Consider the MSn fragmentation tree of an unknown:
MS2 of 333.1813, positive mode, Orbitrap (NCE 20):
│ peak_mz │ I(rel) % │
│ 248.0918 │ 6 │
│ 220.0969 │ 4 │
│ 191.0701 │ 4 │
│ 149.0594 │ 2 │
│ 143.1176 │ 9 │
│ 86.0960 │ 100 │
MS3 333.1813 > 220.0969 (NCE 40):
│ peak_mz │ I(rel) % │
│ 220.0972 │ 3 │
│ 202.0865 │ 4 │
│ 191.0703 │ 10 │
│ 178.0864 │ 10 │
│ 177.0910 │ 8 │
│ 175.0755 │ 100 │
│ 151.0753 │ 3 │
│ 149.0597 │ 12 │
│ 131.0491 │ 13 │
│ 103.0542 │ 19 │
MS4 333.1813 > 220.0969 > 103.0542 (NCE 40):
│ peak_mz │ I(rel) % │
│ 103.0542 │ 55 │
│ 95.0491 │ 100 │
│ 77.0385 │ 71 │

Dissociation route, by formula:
C18H25N2O4+ -(C6H11NO)-> C12H14NO3+ -(C4H7NO3)-> C8H7+
ADDUCT: [M+H]+
FORMULA: C18H24N2O4
SMILES: O=C(CCc1ccc2c(c1)OCCO2)NCC(=O)N1CCCCC1
